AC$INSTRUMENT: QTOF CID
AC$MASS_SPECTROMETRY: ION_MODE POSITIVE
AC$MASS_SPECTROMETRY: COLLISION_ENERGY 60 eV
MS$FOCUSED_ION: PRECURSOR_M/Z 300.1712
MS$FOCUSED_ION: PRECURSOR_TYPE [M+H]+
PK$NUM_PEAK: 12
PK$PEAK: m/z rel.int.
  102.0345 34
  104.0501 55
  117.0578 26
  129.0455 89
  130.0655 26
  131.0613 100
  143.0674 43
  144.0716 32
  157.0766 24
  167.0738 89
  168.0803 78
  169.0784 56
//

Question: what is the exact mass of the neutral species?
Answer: 299.1634
Question: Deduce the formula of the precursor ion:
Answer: C17H22N3O2+
Question: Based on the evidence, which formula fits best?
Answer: C17H21N3O2
Question: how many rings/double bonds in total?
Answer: 9
Question: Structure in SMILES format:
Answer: N#Cc1ccccc1N1CCC(NC(=O)C2CCOC2)CC1
